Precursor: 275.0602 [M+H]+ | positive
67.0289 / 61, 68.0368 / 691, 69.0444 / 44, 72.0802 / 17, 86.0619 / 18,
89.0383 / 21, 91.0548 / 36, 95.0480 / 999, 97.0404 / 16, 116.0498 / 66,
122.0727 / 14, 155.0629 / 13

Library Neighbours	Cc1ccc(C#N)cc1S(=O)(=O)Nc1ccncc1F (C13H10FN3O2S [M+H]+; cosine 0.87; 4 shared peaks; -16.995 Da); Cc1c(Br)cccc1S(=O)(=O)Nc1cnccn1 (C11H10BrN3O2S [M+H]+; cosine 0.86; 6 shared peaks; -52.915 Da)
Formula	C12H10N4O2S
Precursor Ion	C12H11N4O2S+
Fragments	116.0498 C8H6N+, 91.0548 C7H7+
Smiles	Cc1cc(C#N)ccc1S(=O)(=O)Nc1cnccn1
Instrument	Bruker timsTOF Pro 2
Collision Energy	40 eV
Ccs	167.7
